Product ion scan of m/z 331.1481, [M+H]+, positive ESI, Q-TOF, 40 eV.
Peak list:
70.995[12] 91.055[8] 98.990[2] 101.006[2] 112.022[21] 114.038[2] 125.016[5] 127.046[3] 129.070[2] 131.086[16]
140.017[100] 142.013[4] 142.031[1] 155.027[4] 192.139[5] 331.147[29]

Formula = C18H22N2O2S
Smiles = Cc1nc(C)c(C(=O)N2CCOC(CCc3ccccc3)C2)s1
